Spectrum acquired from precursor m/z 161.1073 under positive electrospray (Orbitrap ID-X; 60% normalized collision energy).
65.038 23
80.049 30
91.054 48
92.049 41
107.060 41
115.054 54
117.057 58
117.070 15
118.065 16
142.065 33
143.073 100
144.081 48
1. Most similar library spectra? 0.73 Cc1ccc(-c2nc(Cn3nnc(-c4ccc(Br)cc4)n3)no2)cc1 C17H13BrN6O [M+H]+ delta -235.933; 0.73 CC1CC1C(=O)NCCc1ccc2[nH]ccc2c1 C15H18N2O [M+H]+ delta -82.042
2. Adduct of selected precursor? [M+H]+
3. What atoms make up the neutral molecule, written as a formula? C10H12N2
4. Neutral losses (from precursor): H3N (ammonia) to 144.081
5. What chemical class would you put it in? Organonitrogen compounds / Amines
6. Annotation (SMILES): C1C=CCC(c2cccnc2)N1
7. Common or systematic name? Anatabine
8. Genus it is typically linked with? Nicotiana
